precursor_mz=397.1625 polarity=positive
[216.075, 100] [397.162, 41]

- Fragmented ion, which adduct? [M+Na]+
- Neutral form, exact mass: 374.1729
- Neutral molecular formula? C21H26O6
- Compound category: Lignans, neolignans and related compounds
- Putative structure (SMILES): C=CCc1cc(OC)c(OC(C)C(O)c2ccc(O)c(OC)c2)c(OC)c1
- Which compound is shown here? Myrislignan
- Taxonomic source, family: Myristicaceae
- Instrument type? Orbitrap ID-X
- CE: 30% (normalized)
